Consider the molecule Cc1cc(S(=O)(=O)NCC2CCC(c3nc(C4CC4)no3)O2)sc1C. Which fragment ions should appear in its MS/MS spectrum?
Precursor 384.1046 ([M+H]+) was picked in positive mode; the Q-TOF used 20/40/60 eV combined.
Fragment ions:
30-100%	127.0219, 174.9890 [C6H7O2S2+], 272.0712 [C10H14N3O4S+], 384.1060 [C16H22N3O4S2+]
5-30%	82.0656 [C5H8N+], 99.0268 [C5H7S+], 110.0608, 111.0271 [C6H7S+], 192.1143 [C10H14N3O+], 210.0962, 274.0580 [C11H16NO3S2+]
0-5%	80.0501 [C5H6N+], 158.9939 [C6H7OS2+], 162.0233 [C5H8NO3S+], 175.0881 [C10H11N2O+], 190.0177
Ion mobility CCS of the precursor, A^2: 186.5
